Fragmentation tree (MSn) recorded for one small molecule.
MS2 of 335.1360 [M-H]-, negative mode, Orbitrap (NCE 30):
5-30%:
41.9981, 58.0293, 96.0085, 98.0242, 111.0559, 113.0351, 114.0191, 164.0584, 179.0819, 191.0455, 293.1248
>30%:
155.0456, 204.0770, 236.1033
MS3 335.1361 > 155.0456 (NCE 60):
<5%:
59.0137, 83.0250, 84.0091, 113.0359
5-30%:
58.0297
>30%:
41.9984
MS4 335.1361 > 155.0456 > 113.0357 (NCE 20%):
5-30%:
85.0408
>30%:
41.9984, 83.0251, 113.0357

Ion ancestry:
C15H19N4O5- -(C9H12N2O2)-> C6H7N2O3- -(C2H2O)-> C4H5N2O2-
- Elemental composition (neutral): C15H20N4O5
- Suggested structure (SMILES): CNC(=O)c1ccc(OC)c(NC(=O)CNC(=O)CNC(C)=O)c1
